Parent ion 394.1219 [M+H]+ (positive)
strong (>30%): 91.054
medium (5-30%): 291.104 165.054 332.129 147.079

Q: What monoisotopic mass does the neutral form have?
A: 393.1147
Q: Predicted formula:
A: C21H19N3O3S
Q: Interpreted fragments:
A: 91.054 C7H7+
Q: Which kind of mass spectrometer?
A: Orbitrap ID-X
Q: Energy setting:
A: NCE 60%
